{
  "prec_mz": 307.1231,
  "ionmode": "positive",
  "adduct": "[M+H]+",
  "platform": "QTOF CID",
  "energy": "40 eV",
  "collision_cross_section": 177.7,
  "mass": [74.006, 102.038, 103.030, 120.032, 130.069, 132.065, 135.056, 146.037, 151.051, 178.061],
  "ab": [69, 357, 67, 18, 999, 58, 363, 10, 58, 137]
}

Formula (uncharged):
C14H18N4O2S
Putative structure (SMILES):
COc1cc(-c2noc(C(C)N3CCSCC3)n2)ccn1
